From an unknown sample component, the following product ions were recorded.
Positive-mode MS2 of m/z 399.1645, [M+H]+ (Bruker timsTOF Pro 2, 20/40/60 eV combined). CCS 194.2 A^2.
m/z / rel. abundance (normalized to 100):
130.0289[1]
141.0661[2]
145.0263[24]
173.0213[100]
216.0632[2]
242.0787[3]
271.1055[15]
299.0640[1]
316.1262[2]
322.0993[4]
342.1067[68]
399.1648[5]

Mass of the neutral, [M+H]+ basis: 399.1645 - 1.0073 = 398.1572 Da
formula_candidates=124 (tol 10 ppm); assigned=C18H21F3N4O3; error=+1.6 ppm; rdbe=9
Diagnostic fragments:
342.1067 C15H15F3N3O3+, loss of C3H7N
322.0993 C15H14F2N3O3+, loss of C3H8FN
271.1055 C13H14F3N2O+, loss of C5H8N2O2
173.0213 C8H4F3O+, loss of C10H18N4O2
145.0263 C7H4F3+, loss of C11H18N4O3
Here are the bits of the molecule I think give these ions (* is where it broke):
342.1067 *C(=O)NC(=O)CN1CCN(C(=O)c2ccccc2C(F)(F)F)CC1
271.1055 *CN1CCN(C(=O)c2ccccc2C(F)(F)F)CC1
173.0213 *C(=O)c1ccccc1C(F)(F)F
145.0263 *c1ccccc1C(F)(F)F
Note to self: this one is C1CN(CC(=O)NC(=O)NC2CC2)CCN1C(=O)c1ccccc1C(F)(F)F, C18H21F3N4O3.
